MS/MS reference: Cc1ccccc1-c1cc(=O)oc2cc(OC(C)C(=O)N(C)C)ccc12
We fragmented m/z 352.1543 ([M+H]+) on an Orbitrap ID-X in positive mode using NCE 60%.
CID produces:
- s [30-100%]: 44.0494 [C2H6N+] 72.0805 [C4H10N+]
- m [5-30%]: 45.0572 [C2H7N+] 46.0650 [C2H8N+] 55.0176 [C3H3O+] 57.0333 [C3H5O+] 72.0441 [C3H6NO+] 100.0754 [C5H10NO+] 101.0832 [C5H11NO+] 115.0540 119.0488 [C8H7O+] 137.0231 179.0856 [C14H11+] 253.0862 [C16H13O3+]
- w [0-5%]: 183.0803 194.0723 [C14H10O+] 197.0962
